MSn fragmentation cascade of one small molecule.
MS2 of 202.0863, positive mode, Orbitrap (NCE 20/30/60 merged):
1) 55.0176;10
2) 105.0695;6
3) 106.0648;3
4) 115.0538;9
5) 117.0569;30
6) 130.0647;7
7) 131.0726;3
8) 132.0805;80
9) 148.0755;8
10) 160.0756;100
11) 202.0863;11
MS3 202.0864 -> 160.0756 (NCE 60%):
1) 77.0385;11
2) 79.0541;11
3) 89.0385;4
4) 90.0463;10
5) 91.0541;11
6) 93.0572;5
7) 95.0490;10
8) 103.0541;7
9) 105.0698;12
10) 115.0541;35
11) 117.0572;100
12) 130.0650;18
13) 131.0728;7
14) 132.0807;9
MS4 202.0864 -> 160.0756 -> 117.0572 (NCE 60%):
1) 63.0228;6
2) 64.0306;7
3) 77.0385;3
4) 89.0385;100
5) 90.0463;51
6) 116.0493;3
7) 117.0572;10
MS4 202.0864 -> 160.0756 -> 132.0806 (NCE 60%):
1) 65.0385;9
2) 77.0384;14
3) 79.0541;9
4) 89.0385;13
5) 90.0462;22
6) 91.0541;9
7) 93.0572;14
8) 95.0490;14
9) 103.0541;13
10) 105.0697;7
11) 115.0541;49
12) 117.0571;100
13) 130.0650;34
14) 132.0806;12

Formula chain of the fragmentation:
C12H12NO2+ -(C2H2O)-> C10H10NO+ -(C2H3O)-> C8H7N+
C12H12NO2+ -(C2H2O)-> C10H10NO+ -(CO)-> C9H10N+
{"adduct": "[M+H-H2O]+", "formula": "C12H13NO3", "smiles": "O=C(O)CCN1C(=O)CCc2ccccc21", "name": "3-(2-oxo-1,2,3,4-tetrahydroquinolin-1-yl)propanoic acid"}
